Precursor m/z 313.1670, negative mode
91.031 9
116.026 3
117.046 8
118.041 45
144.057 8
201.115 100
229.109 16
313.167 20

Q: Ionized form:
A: [M-H]-
Q: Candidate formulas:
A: C17H22N4O2 (0.0 ppm), C12H23ClN8 (+2.7 ppm), C12H22F4N4O (+4.1 ppm), C16H26O6 (+4.3 ppm), C9H27ClN8S (-8.0 ppm); 29 CHNOPSFCl formulas within 10 ppm
Q: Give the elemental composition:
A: C17H22N4O2
Q: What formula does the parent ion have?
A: C17H21N4O2-
Q: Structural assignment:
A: CC(O)(C(=O)N1CCC(Nc2ccc(C#N)cn2)CC1)C1CC1
Q: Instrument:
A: Bruker timsTOF Pro 2
Q: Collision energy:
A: 20/40/60 eV combined
Q: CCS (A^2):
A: 181.4
